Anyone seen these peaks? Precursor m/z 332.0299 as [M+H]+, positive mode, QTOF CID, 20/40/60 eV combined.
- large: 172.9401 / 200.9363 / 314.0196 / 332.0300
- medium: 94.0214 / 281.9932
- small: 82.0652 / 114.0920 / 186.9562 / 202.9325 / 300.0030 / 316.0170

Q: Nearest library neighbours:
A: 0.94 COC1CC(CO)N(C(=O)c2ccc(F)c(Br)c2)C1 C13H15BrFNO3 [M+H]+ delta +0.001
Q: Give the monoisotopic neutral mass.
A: 331.0219
Q: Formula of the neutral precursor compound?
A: C13H15BrFNO3
Q: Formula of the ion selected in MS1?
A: C13H16BrFNO3+
Q: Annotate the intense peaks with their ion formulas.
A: 314.0196 C13H14BrFNO2+; 281.9932 C12H10BrFNO+; 200.9363 C7H3BrFO+; 172.9401 C6H3BrF+; 94.0214 C6H3F+
Q: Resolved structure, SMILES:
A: COC1CC(CO)N(C(=O)c2cc(F)cc(Br)c2)C1
Q: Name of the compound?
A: [(2S,4S)-1-(3-bromo-5-fluorobenzoyl)-4-methoxypyrrolidin-2-yl]methanol
